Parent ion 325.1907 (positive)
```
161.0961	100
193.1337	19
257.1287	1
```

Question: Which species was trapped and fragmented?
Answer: [M+H]+
Question: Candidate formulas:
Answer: C20H24N2O2 (-1.1 ppm), C11H26FN6O2P (-1.4 ppm), C15H25ClN6 (+1.5 ppm), C12H26ClFN6O (-2.0 ppm), C14H30Cl2N4 (-4.1 ppm); 13 CHNOPSFCl formulas within 5 ppm
Question: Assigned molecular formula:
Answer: C20H24N2O2
Question: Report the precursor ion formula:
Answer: C20H25N2O2+
Question: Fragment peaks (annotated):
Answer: 193.1337 C11H17N2O+, 161.0961 C11H13O+
Question: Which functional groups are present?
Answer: amide, benzene ring
Question: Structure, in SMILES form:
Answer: c1ccccc1CCC(=O)NNC(=O)c1ccc(C(C)(C)C)cc1
Question: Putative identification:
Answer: 4-tert-butyl-N'-(3-phenylpropanoyl)benzohydrazide
Question: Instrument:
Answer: Orbitrap ID-X
Question: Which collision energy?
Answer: 20% (normalized)
